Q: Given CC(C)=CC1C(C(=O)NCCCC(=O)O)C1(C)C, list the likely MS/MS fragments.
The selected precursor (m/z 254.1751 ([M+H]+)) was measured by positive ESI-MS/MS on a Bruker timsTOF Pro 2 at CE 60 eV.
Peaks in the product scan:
81.070 <100%>
79.054 <80%>
93.071 <66%>
77.039 <51%>
69.033 <46%>
86.060 <35%>
91.054 <32%>
94.041 <16%>
67.055 <16%>
105.071 <16%>
95.049 <12%>
65.040 <11%>
87.045 <11%>
83.048 <10%>
69.071 <8%>
Collision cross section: 158.7
